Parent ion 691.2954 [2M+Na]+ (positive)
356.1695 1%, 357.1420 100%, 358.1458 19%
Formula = C17H22N2O5
Rdbe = 8
Instrument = Bruker timsTOF Pro 2
Collision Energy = 40 eV
Ccs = 237.0
